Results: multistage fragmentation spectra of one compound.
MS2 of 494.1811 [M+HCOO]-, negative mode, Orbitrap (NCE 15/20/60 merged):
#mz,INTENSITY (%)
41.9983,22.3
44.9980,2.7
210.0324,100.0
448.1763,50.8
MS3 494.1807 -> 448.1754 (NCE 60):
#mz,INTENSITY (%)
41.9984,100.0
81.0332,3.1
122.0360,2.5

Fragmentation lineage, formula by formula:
C22H29ClN5O6- -(CH2O2)-> C21H27ClN5O4-
Question: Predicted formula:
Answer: C21H28ClN5O4
Question: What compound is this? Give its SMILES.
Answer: CC1CN(C(=O)Cn2cc(NC(=O)NCC(C)(O)c3cccc(Cl)c3)cn2)CC(C)O1
